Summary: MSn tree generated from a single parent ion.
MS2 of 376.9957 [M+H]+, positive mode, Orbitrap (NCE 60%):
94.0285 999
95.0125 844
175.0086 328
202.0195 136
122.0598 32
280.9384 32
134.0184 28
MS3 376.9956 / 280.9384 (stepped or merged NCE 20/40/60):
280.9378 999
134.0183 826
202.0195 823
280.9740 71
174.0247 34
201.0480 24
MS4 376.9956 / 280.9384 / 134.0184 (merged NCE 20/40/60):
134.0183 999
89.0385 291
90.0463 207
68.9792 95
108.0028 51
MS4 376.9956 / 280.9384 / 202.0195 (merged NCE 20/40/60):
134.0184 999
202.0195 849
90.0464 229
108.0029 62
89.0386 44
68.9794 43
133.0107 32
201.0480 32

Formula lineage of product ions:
C16H14BrN2O2S+, minus C6H8O gives C10H6BrN2OS+, minus Br gives C10H6N2OS+
formula	C16H13BrN2O2S
smiles	CCN(C(=O)c1ccco1)c1nc(-c2ccc(Br)cc2)cs1
name	N-[4-(4-bromophenyl)-1,3-thiazol-2-yl]-N-ethylfuran-2-carboxamide
